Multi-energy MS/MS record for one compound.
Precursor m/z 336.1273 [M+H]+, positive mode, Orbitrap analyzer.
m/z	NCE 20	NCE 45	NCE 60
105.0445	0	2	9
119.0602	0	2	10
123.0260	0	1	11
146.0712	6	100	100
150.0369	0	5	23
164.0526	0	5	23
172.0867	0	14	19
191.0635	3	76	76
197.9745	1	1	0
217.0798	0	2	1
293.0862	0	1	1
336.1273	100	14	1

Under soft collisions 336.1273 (C18H18N5S+) leads; under hard collisions 146.0712 (C8H8N3+) leads.
1. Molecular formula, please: C18H17N5S
2. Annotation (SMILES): Cc1cccc2sc(N3CCN(c4ncccc4C#N)CC3)nc12
